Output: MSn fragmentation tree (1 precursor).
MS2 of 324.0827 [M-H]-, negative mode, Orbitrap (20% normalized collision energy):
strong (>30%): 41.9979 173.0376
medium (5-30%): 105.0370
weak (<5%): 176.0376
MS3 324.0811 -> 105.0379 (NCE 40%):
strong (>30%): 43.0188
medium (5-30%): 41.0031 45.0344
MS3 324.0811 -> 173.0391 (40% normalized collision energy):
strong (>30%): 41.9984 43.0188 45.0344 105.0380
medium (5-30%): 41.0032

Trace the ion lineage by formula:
C14H15FN3O3S- -(C10H6FN3O2)-> C4H9OS-
C14H15FN3O3S- -(C8H6FNO)-> C6H9N2O2S-
formula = C14H16FN3O3S
smiles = C(C)OCCSc1nnc(CNC(=O)c2ccc(F)cc2)o1
